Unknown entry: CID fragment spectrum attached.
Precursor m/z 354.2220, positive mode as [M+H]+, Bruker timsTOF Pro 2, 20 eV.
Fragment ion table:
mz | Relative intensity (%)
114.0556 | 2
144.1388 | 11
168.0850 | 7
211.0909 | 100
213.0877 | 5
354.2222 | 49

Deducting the [M+H]+ adduct from the precursor gives 354.2220 - 1.0073 = 353.2147 Da.
formula_candidates=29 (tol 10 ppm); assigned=C18H31N3O2S; error=+2.9 ppm; rdbe=5
Given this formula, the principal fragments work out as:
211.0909 C10H15N2OS+, loss of C8H17NO
168.0850 C9H14NS+, loss of C9H18N2O2
144.1388 C8H18NO+, loss of C10H14N2OS
Q: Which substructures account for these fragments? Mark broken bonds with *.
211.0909 *C(=O)NCCc1nc(C(C)(C)C)cs1
168.0850 *CCc1nc(C(C)(C)C)cs1
144.1388 *N1CCOCC1CC(C)C
The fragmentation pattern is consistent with CC(C)CC1COCCN1C(=O)NCCc1nc(C(C)(C)C)cs1, formula C18H31N3O2S.
